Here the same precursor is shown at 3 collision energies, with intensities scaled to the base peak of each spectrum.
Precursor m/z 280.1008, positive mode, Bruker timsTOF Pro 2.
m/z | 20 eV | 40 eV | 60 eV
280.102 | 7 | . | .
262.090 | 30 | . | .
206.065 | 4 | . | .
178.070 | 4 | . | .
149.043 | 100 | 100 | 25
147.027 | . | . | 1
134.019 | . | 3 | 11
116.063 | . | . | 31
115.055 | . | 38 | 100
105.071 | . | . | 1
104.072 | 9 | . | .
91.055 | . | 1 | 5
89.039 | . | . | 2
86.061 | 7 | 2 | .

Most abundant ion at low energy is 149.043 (C9H9S+); at high energy it is 115.055 (C9H7+).
Selected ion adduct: [M+H]+
From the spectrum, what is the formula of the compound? C14H17NO3S
Inferred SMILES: CC(CNC(=O)C1SCCc2ccccc21)C(=O)O
